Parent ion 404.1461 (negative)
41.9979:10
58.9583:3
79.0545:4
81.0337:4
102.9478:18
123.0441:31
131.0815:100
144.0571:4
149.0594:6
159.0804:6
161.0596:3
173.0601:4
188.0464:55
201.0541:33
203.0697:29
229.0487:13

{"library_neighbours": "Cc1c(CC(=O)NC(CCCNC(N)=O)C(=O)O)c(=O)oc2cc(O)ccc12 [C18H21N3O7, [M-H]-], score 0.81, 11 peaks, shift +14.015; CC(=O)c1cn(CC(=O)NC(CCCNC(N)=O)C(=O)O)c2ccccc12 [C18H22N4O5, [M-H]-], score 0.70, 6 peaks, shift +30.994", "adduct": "[M-H]-", "neutral_mass": "405.1536", "formula": "C19H23N3O7", "diagnostic_ions": "41.9979 = cyanate", "class": "Carboxylic acids and derivatives / Amino acids, peptides, and analogues", "smiles": "Cc1cc(O)c2c(C)c(CC(=O)NC(CCCNC(N)=O)C(=O)O)c(=O)oc2c1", "name": "EiM07-28518", "instrument": "Orbitrap ID-X", "collision_energy": "NCE 60%"}
